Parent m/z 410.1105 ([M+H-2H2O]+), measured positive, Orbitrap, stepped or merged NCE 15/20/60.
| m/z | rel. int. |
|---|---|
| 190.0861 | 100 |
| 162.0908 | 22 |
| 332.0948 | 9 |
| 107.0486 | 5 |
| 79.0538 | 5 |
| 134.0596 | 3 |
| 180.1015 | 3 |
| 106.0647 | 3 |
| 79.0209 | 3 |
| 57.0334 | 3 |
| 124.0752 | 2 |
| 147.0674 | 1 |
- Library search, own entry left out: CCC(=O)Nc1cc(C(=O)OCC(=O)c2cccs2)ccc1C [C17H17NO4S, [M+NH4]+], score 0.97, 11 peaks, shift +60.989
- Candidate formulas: C20H23N5O3S2 (+0.3 ppm), C20H15N9O4 (-0.8 ppm), C18H24ClN3O8 (-1.9 ppm), C18H27Cl2F2NO5 (+2.1 ppm), C15H25ClFN3O9 (-4.5 ppm); 130 CHNOPSFCl formulas within 5 ppm
- Molecular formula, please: C20H23N5O3S2
- Identify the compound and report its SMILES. O=S(=O)(c1cc(-c2noc(C3CCCC3)n2)cs1)N1CCN(c2ccccn2)CC1
- Title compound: 1-{[4-(5-CYCLOPENTYL-1,2,4-OXADIAZOL-3-YL)THIOPHEN-2-YL]SULFONYL}-4-(PYRIDIN-2-YL)PIPERAZINE
